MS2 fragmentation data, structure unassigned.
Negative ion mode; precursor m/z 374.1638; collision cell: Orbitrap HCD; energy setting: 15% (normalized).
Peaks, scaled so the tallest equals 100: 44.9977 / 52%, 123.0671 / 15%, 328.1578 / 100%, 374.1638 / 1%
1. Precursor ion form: [M+HCOO]-
2. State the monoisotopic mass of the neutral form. 329.1652
3. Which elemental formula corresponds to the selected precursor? C18H21FN5O3-
4. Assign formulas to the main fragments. 328.1578 C17H19FN5O-, 123.0671 C5H7N4-
5. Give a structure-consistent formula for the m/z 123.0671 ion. C5H7N4-
6. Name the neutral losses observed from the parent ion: CH2O2 (formic acid from the adduct) to 328.1578
7. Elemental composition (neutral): C17H20FN5O
8. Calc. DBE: 10
9. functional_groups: urea; benzene ring; aryl fluoride
10. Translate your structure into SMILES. O=C(NCC1(Cc2ccc(F)cc2)CC1)N1CCn2ncnc2C1
